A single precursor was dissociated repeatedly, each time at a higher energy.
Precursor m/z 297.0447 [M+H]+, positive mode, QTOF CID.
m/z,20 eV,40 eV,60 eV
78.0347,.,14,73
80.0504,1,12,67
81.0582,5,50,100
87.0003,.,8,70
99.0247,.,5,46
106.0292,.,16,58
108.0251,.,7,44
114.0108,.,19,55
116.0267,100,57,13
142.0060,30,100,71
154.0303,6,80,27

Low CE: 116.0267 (C5H7ClN+) most intense. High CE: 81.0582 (C5H7N+) most intense.
Question: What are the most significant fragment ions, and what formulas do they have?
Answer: 154.0303 C7H5FNO2+; 142.0060 C6H5ClNO+; 116.0267 C5H7ClN+; 114.0108 C5H5ClN+; 106.0292 C6H4NO+; 81.0582 C5H7N+
Question: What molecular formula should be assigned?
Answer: C13H10ClFN2O3
Question: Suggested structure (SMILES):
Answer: c1cc(F)c(NC(=O)c2cc(Cl)cn2C)cc1C(=O)O
Question: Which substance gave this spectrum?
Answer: 3-(4-chloro-1-methyl-1H-pyrrole-2-amido)-4-fluorobenzoic acid
